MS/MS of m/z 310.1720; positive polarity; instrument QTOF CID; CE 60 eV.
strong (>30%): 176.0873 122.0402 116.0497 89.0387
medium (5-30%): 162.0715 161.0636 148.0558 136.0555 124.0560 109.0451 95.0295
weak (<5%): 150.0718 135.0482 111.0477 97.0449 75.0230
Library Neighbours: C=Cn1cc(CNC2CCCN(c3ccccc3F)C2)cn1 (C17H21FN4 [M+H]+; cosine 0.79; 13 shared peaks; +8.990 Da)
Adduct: [M+H]+
Neutral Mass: 309.1641
Formula: C19H20FN3
Precursor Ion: C19H21FN3+
Groups: secondary amine, aniline nitrogen, nitrile, benzene ring, pyrrolidine, aryl fluoride
Smiles: N#Cc1ccc(CNCC2CCN(c3ccc(F)cc3)C2)cc1
